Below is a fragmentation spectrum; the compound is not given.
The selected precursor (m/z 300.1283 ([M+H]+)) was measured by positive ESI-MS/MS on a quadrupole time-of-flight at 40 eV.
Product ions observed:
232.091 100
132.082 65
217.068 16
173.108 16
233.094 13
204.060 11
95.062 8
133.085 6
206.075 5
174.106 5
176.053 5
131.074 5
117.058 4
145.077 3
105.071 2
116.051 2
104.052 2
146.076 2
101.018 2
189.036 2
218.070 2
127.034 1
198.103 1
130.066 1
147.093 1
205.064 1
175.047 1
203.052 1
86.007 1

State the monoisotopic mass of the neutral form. 299.1205. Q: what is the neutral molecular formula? C15H17N5S. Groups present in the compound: thioether, benzene ring, pyrazole. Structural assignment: CCc1ccc(-c2nnc(SCCn3cccn3)[nH]2)cc1.
